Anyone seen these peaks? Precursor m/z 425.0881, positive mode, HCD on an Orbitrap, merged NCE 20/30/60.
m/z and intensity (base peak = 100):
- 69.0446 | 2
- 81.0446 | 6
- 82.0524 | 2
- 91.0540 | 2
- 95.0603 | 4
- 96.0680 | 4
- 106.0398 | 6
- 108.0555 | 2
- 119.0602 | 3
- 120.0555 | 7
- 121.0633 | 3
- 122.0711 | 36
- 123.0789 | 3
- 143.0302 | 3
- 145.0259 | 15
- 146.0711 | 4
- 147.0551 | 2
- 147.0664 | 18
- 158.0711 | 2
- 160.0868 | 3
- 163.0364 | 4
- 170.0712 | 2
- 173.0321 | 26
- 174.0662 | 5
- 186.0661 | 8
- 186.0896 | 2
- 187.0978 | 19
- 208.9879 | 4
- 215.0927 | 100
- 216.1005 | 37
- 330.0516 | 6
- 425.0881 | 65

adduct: [M+H]+
candidate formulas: C16H17F4N2O5P (-0.7 ppm), C29H10F2N2 (-0.9 ppm), C18H15F3N4O3S (-2.1 ppm); 142 CHNOPSFCl formulas within 5 ppm
formula: C18H15F3N4O3S
precursor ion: C18H16F3N4O3S+
smiles: O=S(=O)(NCCn1ccn2nc(-c3ccco3)cc12)c1ccc(C(F)(F)F)cc1
